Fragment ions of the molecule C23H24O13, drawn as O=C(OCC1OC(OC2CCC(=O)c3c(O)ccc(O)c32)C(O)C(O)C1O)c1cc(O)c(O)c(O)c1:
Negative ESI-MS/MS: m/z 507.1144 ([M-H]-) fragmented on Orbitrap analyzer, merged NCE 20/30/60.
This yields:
dominant (>30%): 211.024 [C9H7O6-],271.045 [C11H11O8-],331.065. intermediate (5-30%): 124.017 [C6H4O3-],125.025 [C6H5O3-],168.006 [C7H4O5-],169.014 [C7H5O5-]. minor (<5%): 59.014 [C2H3O2-],175.040 [C10H7O3-].
